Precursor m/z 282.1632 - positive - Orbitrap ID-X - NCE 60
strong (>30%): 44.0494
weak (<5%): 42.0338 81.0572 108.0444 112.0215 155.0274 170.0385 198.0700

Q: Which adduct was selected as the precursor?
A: [M+H]+
Q: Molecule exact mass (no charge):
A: 281.1562
Q: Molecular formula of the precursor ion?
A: C14H24N3OS+
Q: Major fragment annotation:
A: 44.0494 C2H6N+
Q: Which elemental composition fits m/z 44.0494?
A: C2H6N+
Q: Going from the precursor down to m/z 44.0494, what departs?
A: C12H18N2OS
Q: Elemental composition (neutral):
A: C14H23N3OS
Q: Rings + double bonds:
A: 5
Q: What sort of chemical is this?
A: Organic oxygen compounds > Organooxygen compounds > Ethers
Q: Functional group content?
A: tertiary amine
Q: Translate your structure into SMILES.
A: CCCCCCOc1nsnc1C1=CCCN(C)C1
Q: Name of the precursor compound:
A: Xanomeline
